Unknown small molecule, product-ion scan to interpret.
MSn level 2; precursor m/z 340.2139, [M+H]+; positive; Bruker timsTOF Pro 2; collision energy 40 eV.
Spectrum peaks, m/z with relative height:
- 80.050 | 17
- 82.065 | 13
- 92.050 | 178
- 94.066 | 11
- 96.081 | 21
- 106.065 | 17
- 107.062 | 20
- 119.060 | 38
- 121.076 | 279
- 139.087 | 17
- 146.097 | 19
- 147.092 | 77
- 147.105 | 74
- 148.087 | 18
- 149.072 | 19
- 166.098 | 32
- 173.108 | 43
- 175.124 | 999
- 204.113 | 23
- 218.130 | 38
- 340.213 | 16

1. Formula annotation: C19H25N5O
2. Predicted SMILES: CN(C)c1ccnc(C(=O)NC2CCN(Cc3ccncc3)CC2)c1
